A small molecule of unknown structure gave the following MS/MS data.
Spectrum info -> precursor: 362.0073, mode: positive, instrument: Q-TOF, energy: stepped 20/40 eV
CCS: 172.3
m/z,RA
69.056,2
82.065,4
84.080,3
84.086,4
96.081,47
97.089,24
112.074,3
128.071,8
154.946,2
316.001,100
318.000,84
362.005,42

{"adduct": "[M+H]+", "formula": "C13H16BrNO4S", "smiles": "O=C(O)C1CCCN1CCS(=O)(=O)c1cccc(Br)c1", "name": "1-[2-(3-bromobenzenesulfonyl)ethyl]pyrrolidine-2-carboxylic acid"}
